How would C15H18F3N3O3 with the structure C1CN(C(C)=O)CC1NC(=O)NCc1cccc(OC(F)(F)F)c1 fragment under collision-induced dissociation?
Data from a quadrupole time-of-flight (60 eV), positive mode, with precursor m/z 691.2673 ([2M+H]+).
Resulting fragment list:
Medium [5-30%]: [304.1269,155.0824,113.0718,112.0768,87.0929,70.0663]
Large [above 30% of base peak]: [129.1031]
